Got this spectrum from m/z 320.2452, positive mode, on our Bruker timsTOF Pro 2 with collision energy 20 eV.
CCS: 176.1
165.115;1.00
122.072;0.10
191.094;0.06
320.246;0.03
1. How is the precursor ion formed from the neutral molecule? [M+H]+
2. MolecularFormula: C17H29N5O
3. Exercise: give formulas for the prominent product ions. 191.094 C9H11N4O+, 165.115 C8H13N4+, 122.072 C6H8N3+
4. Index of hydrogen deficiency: 6
5. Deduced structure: CC(C)C(CNC(=O)N1CCN(c2ncccn2)CC1)C(C)C
6. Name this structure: N-[3-methyl-2-(propan-2-yl)butyl]-4-(pyrimidin-2-yl)piperazine-1-carboxamide
